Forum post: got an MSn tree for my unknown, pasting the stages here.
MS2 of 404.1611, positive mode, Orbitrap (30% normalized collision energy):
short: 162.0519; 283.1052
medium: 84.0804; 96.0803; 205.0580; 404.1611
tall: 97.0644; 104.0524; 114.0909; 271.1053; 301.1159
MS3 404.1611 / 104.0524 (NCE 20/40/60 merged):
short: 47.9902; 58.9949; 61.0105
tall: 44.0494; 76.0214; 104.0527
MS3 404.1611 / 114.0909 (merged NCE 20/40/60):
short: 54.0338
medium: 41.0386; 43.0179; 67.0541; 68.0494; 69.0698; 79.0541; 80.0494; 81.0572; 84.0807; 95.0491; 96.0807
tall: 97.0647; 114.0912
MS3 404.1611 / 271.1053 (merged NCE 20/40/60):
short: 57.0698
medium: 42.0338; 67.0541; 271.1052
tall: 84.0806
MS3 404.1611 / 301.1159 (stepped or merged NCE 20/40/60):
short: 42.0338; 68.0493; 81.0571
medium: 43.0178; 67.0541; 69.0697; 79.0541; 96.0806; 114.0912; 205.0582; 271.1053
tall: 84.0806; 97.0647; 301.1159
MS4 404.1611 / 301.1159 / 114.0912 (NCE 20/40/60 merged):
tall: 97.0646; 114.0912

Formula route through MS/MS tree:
C18H25F3N3O2S+, minus C14H15F3N2O2 gives C4H10NS+
C18H25F3N3O2S+, minus C12H13F3N2OS gives C6H12NO+
C18H25F3N3O2S+, minus C5H11NOS gives C13H14F3N2O+
C18H25F3N3O2S+, minus C4H9NS gives C14H16F3N2O2+, minus C8H4F3NO gives C6H12NO+
What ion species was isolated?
[M+H]+
Elemental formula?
C18H24F3N3O2S
Putative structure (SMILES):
C1CC(CNC(=O)Nc2cccc(C(F)(F)F)c2)(N2CCSCC2)CCO1
